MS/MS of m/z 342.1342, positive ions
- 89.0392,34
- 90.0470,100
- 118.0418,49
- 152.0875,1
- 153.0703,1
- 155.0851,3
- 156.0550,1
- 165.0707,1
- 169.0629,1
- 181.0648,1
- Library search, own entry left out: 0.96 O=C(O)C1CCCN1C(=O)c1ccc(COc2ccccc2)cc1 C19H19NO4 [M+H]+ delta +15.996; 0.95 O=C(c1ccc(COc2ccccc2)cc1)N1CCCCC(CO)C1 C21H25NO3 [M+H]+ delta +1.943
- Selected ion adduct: [M+H]+
- Give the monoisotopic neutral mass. 341.1263
- Formulas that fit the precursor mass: C19H19NO5 (+1.8 ppm), C13H20N5O4P (+4.8 ppm), C12H21F6NOS (+6.2 ppm), C8H20F4N5O3P (+8.6 ppm), C12H24NO8P (+8.7 ppm); 58 CHNOPSFCl formulas within 10 ppm
- Based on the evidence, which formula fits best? C19H19NO5
- Formula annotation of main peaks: 155.0851 C12H11+; 118.0418 C8H6O+; 90.0470 C7H6+; 89.0392 C7H5+
- Title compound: 4-[4-(phenoxymethyl)benzoyl]morpholine-2-carboxylic acid
- Top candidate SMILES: O=C(O)C1CN(C(=O)c2ccc(COc3ccccc3)cc2)CCO1
- MS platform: Bruker timsTOF Pro 2
- CE: 60 eV
- Collision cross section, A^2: 261.3
